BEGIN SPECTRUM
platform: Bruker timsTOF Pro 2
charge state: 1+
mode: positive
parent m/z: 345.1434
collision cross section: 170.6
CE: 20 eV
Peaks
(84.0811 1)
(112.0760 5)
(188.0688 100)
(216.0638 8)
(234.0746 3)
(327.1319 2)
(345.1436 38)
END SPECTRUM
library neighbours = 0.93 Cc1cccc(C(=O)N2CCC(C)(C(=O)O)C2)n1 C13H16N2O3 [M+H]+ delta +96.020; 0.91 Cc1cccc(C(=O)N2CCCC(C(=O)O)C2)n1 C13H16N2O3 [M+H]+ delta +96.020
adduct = [M+H]+
formula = C16H19F3N2O3
precursor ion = C16H20F3N2O3+
smiles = CC(C)(C(=O)N1CCCC(C(=O)O)C1)c1cccc(C(F)(F)F)n1
